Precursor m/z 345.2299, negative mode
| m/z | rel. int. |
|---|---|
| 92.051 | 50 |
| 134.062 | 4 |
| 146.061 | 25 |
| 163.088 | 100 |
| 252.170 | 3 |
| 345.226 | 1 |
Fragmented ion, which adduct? [M-H]-. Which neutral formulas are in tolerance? C19H30N4O2 (+0.9 ppm), C12H30N10S (-1.1 ppm), C9H28F2N10O2 (+2.0 ppm), C19H38OS2 (+2.2 ppm), C14H28F2N8 (-9.6 ppm); 16 CHNOPSFCl formulas within 10 ppm. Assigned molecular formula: C19H30N4O2. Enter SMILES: CC(C)CN1CCC(CNC(=O)NCCC(=O)Nc2ccccc2)C1. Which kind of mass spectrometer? Bruker timsTOF Pro 2. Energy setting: stepped 20/40/60 eV. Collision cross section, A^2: 187.2.
